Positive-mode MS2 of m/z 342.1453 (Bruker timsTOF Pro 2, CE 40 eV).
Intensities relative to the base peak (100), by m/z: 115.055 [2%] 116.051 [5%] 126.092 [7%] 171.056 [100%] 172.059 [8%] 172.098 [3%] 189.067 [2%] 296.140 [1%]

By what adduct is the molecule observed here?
[M+H]+
Possible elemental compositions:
C18H19N3O4 (+1.4 ppm), C9H18F3N9S (+6.5 ppm), C11H24FN5O2S2 (+7.3 ppm); 57 CHNOPSFCl formulas within 10 ppm
Neutral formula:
C18H19N3O4
Count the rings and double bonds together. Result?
11
What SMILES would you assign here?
O=C(c1cc(-c2ccccc2)[nH]n1)N1CC2COCCC2(C(=O)O)C1
What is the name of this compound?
(3aS,7aS)-2-(5-phenyl-1H-pyrazole-3-carbonyl)-octahydropyrano[3,4-c]pyrrole-7a-carboxylic acid
